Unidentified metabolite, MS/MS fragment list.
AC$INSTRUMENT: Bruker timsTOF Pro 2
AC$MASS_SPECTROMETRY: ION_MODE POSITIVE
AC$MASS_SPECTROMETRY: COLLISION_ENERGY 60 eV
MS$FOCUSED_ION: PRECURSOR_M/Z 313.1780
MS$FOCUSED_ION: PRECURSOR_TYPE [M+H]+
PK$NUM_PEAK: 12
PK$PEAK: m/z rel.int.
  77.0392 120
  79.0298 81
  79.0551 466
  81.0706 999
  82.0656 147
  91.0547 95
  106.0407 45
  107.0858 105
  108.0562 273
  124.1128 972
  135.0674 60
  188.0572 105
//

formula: C16H20N6O
groups: amide, secondary amine, pyrrolidine, pyrazole, pyrimidine
smiles: N1C(C(=O)Nc2cnn(-c3ncccn3)c2)CC2CCCCC12
